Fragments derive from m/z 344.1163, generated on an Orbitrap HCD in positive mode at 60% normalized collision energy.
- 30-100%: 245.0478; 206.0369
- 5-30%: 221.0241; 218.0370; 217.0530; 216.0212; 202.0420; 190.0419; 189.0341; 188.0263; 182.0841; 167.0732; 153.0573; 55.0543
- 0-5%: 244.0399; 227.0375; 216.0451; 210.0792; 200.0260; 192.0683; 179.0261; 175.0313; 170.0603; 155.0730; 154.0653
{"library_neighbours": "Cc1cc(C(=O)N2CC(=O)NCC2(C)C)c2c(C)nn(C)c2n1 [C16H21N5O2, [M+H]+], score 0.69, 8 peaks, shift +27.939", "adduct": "[M+H]+", "formula": "C18H18ClN3O2", "fragments": "245.0478 C13H10ClN2O+, 190.0419 C11H9ClN+, 188.0263 C11H7ClN+", "smiles": "O=C(CNC(=O)c1cncc(-c2ccc(Cl)cc2)c1)NCC1CC1"}
